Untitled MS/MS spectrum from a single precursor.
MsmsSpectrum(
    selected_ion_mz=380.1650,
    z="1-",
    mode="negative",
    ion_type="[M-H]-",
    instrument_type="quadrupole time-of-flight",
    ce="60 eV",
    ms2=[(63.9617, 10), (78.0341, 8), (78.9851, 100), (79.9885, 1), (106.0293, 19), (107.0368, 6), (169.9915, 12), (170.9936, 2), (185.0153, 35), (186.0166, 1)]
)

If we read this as [M-H]-, the neutral should be 380.1650 + 1.0073 = 381.1723 Da.
Mass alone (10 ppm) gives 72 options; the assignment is C18H27N3O4S, error +0.1 ppm, RDBE 7.
So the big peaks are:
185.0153 C7H7NO3S-, loss of C11H19N2O
169.9915 C6H4NO3S-, loss of C12H22N2O
106.0293 C6H4NO-, loss of C12H22N2O3S
78.9851 CH3O2S-, loss of C17H23N3O2
63.9617 O2S-, loss of C18H26N3O2
These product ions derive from CS(=O)(=O)Nc1ccc(OCCNC(=O)N2CCC3(CCC3)CC2)cc1, molecular formula C18H27N3O4S.
